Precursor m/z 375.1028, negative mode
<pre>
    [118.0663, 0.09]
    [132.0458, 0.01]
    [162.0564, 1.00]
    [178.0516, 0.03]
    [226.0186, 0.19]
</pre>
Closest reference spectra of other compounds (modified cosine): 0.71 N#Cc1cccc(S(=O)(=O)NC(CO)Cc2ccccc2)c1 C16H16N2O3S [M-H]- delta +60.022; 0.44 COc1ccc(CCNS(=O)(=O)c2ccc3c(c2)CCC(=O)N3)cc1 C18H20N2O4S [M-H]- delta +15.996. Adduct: [M-H]-. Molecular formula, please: C18H20N2O5S. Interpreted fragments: 226.0186 C9H8NO4S-; 162.0564 C9H8NO2-; 118.0663 C8H8N-. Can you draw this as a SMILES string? CC(C)Oc1ccc(NS(=O)(=O)c2ccc(N3CCOC3=O)cc2)cc1. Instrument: Bruker timsTOF Pro 2. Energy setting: 60 eV. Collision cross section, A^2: 196.7.
